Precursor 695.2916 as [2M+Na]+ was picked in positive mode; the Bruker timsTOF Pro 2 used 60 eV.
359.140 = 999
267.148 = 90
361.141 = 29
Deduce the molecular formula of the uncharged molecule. C17H24N2O3S. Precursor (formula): C34H48N4NaO6S2+.
